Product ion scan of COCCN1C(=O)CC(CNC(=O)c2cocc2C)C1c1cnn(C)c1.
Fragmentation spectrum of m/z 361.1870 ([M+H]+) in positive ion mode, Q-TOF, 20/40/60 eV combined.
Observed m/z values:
pico 109.0285 intens. 15 (C6H5O2+) | pico 121.0766 intens. 23 (C7H9N2+) | pico 133.0765 intens. 30 (C8H9N2+) | pico 142.0868 intens. 19 (C7H12NO2+) | pico 149.0714 intens. 7 (C8H9N2O+) |
pico 154.0866 intens. 100 (C8H12NO2+) | pico 161.0718 intens. 12 (C9H9N2O+) | pico 192.1138 intens. 17 (C10H14N3O+) | pico 204.1139 intens. 47 (C11H14N3O+) | pico 224.1403 intens. 34 (C11H18N3O2+) |
pico 236.1401 intens. 44 (C12H18N3O2+) | pico 361.1877 intens. 9 (C18H25N4O4+)
